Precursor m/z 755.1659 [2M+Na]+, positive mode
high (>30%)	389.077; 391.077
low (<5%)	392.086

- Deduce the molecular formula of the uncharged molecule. C19H15ClN4O2
- MS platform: Bruker timsTOF Pro 2
- CE: 20 eV
- CCS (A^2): 259.4
